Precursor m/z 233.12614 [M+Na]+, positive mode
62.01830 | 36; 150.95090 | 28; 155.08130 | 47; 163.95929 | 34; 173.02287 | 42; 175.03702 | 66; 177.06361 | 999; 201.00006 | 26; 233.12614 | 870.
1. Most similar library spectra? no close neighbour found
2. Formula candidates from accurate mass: C11H18N2O2 (+0.4 ppm), C6H19ClN6 (+4.5 ppm)
3. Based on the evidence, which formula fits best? C11H18N2O2
4. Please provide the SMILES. CC(C)c1cc(C(=O)O)nn1C(C)(C)C
5. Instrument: Orbitrap ID-X
6. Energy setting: 20% (normalized)
